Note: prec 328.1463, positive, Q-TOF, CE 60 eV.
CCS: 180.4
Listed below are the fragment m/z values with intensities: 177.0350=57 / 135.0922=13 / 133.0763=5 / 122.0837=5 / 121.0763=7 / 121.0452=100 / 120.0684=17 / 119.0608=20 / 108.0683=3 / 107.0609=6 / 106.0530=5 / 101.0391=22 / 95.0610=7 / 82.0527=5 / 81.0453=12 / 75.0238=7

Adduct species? [M+H]+
Uncharged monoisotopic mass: 327.1383
Formula: C18H18FN3O2
Rings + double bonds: 11
Which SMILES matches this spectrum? Cc1ccc(F)c2oc(C(=O)N3CCCC(c4ncc[nH]4)C3)cc12
